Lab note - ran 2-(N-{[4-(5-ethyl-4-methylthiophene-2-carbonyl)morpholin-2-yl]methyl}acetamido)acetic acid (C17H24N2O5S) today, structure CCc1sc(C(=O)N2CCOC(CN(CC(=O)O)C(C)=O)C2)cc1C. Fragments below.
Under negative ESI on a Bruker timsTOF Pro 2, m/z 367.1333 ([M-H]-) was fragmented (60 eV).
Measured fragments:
**S (over 30%)** 125.043 [C7H9S-]
**M (5 to 30%)** 72.046 [C3H6NO-]; 110.020 [C6H6S-]
